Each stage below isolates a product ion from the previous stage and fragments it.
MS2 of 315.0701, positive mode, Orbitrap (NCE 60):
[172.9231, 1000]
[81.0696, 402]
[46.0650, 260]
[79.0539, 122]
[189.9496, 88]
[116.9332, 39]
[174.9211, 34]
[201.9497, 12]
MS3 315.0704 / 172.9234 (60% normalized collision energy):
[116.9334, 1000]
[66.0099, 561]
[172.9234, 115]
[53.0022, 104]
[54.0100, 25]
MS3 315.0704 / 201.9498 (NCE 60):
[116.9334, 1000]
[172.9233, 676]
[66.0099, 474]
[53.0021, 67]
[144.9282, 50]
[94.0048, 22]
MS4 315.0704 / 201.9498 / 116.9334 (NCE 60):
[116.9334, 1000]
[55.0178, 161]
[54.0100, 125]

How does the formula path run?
C13H20BrN2O2+, minus C8H18N2 gives C5H2BrO2+
C13H20BrN2O2+, minus C7H15N gives C6H5BrNO2+, minus C3H3NO2 gives C3H2Br+
{"adduct": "[M+H]+", "formula": "C13H19BrN2O2", "smiles": "CN(C)C1(CNC(=O)c2ccc(Br)o2)CCCC1"}
